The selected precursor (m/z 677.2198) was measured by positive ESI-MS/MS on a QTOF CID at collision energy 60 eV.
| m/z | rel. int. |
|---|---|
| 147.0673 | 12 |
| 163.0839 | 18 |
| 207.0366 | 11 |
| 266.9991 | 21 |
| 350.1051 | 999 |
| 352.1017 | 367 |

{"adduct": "[2M+Na]+", "neutral_mass": "327.1150", "formula": "C15H19ClFN3O2", "groups": "amide, aniline nitrogen, benzene ring, piperidine, aryl fluoride, aryl chloride", "smiles": "CC(=O)NC1CCCN(C(=O)CNc2c(F)cccc2Cl)C1"}
